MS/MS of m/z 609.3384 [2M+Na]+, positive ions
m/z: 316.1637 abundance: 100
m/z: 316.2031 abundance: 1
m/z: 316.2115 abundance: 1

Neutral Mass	293.1739
Formula	C15H23N3O3
Rdbe	6
Instrument	Bruker timsTOF Pro 2
Collision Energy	40 eV
Ccs	258.9
